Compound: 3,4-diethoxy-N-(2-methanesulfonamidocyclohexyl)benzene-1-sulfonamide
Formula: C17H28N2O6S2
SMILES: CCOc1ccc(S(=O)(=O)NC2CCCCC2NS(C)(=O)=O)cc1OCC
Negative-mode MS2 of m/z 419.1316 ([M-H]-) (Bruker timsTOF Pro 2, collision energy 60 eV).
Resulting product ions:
215.0256:21% 200.0020:12% 185.9868:24% 151.0638:19% 136.0401:7% 122.0247:100% 93.9968:47% [CH4NO2S-] 78.9735:19% [HNO2S-]
CCS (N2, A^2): 197.5
